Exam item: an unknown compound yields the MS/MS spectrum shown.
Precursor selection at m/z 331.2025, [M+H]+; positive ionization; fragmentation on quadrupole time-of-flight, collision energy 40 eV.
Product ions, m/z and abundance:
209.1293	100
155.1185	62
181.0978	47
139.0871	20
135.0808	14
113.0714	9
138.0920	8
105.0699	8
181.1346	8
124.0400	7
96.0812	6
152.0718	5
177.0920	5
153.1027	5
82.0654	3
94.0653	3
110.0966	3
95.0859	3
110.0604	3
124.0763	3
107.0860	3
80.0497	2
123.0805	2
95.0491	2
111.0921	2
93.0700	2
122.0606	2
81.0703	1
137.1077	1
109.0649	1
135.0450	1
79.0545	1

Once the [M+H]+ adduct is accounted for, M = 331.2025 - 1.0073 = 330.1952 Da.
Even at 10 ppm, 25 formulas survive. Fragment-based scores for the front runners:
C12H26N8OS +0.6 ppm, 98%
C19H26N2O3 +2.7 ppm, 100%
C14H27ClN6O +5.3 ppm, 100%
C13H27N6O2P +5.8 ppm, 100%
C12H23FN8O2 +7.3 ppm, 100%
Tie-break: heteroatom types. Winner C19H26N2O3 (+2.7 ppm, RDBE 8); runner-up C14H27ClN6O needs more element kinds.
Fragments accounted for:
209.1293 C11H17N2O2+, loss of C8H10O
181.0978 C9H13N2O2+, loss of C10H14O
155.1185 C8H15N2O+, loss of C11H12O2
139.0871 C7H11N2O+, loss of C12H16O2
135.0808 C9H11O+, loss of C10H16N2O2
Substructures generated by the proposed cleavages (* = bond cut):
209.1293 *CCC(=O)N1CCC2(CC1)CNC(=O)C2
181.0978 *C(=O)N1CCC2(CC1)CNC(=O)C2
155.1185 *N1CCC2(CC1)CNC(=O)C2
135.0808 *COc1ccc(C)c(C)c1
Note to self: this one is Cc1ccc(OCCC(=O)N2CCC3(CC2)CNC(=O)C3)cc1C, C19H26N2O3.
